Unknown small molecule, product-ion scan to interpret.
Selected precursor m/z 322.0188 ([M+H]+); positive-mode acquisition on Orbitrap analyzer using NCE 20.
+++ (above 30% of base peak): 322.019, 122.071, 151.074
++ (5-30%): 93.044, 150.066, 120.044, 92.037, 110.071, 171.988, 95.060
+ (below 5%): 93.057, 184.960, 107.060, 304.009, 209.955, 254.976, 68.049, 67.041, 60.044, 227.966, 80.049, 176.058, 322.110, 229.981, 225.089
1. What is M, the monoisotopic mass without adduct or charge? 321.0113
2. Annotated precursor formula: C13H13BrN3O2+
3. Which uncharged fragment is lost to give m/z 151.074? C6H4BrO
4. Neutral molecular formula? C13H12BrN3O2
5. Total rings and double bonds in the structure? 9
6. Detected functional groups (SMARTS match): amide; benzene ring; aryl bromide
7. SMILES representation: [nH]1cccc1C=NNC(=O)COc1ccc(Br)cc1
